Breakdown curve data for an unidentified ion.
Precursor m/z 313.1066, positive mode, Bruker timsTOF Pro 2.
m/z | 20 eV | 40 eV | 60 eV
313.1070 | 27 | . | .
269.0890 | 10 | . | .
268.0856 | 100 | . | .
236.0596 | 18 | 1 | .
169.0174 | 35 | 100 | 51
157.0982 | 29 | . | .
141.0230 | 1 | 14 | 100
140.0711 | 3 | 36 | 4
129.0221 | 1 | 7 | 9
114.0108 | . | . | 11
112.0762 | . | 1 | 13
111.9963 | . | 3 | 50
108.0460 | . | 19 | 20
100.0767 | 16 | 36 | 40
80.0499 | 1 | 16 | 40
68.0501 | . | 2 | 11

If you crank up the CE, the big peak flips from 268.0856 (C12H15ClN3O2+) to 141.0230 (C6H6ClN2+).
So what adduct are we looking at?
[M+H]+
What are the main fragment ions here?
268.0856 C12H15ClN3O2+; 236.0596 C11H11ClN3O+; 169.0174 C7H6ClN2O+; 157.0982 C7H13N2O2+; 141.0230 C6H6ClN2+; 140.0711 C7H10NO2+; 114.0108 C5H5ClN+; 112.0762 C6H10NO+
Formula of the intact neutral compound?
C13H17ClN4O3
Structure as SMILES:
COC1CC(C(N)=O)N(CC(=O)Nc2ccc(Cl)cn2)C1
